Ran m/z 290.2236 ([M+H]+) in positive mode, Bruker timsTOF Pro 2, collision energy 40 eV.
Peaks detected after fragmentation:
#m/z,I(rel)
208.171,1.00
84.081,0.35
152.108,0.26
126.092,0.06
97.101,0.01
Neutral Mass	289.2154
Formula	C17H27N3O
Smiles	Cc1nccn1CC1CCCN1C(=O)CC1CC(C)(C)C1
Name	2-(3,3-dimethylcyclobutyl)-1-{2-[(2-methyl-1H-imidazol-1-yl)methyl]pyrrolidin-1-yl}ethan-1-one
